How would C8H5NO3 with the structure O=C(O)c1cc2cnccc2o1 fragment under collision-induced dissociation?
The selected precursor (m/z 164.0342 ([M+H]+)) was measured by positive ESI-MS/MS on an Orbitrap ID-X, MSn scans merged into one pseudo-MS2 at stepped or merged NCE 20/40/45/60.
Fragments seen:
164.0342 100 C8H6NO3+
120.0443 98 C7H6NO+
65.0384 32
92.0494 25 C6H6N+
78.0336 4
51.0229 3
146.0235 3 C8H4NO2+
70.0286 2
